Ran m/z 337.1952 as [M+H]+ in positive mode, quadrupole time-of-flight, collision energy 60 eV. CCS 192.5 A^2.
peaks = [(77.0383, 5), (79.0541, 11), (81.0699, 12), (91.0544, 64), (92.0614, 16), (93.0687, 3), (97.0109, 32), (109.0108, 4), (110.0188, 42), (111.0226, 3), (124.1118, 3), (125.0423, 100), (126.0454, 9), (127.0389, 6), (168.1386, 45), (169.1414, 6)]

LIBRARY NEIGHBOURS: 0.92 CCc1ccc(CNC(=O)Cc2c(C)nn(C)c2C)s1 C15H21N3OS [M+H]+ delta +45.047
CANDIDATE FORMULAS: C15H29FN2O3S (-1.1 ppm), C18H28N2O2S (+2.3 ppm), C17H33ClO2S (-3.1 ppm), C14H28N2O7 (-5.1 ppm), C20H26F2O2 (-6.4 ppm); 32 CHNOPSFCl formulas within 10 ppm
FORMULA: C18H28N2O2S
SMILES: CCc1ccc(CNC(=O)CN2CCC3(CCOCC3)CC2)s1
